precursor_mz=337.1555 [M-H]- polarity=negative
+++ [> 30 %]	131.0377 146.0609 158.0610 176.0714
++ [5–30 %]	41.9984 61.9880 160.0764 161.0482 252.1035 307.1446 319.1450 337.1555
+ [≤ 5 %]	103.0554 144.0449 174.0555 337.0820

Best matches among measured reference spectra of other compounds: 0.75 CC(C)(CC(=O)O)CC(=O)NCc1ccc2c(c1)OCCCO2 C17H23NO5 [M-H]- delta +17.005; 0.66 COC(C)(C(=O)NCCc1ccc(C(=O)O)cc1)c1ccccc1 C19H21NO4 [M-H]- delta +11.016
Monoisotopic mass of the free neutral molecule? 338.1630
MolecularFormula: C20H22N2O3
Give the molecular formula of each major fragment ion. 176.0714 C10H10NO2-; 161.0482 C9H7NO2-; 158.0610 C10H8NO-; 146.0609 C9H8NO-; 131.0377 C8H5NO-
Diagnostic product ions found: 41.9984 = cyanate
Molecular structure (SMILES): CNC(=O)c1cccc(CCNC(=O)c2cccc3c2CCOC3)c1
Which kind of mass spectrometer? Orbitrap ID-X, MSn scans merged into one pseudo-MS2
Collision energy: merged NCE 20/30/40/60
